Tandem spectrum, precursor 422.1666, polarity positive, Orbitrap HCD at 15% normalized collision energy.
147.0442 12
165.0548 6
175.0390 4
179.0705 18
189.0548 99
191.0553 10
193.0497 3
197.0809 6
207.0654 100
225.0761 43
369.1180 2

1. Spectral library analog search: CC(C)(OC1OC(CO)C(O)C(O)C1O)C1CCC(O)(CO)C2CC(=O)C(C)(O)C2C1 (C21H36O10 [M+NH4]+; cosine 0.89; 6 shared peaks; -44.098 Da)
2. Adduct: [M+NH4]+
3. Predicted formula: C17H24O11
4. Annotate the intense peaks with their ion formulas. 225.0761 C11H13O5+, 207.0654 C11H11O4+, 197.0809 C10H13O4+, 191.0553 C7H11O6+, 189.0548 C11H9O3+, 179.0705 C10H11O3+, 165.0548 C9H9O3+, 147.0442 C9H7O2+
5. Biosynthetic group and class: Terpenoids; Monoterpenoids
6. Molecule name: Theviridoside
7. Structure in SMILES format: COC(=O)C1=COC(OC2OC(CO)C(O)C(O)C2O)C2C(CO)=CCC12O
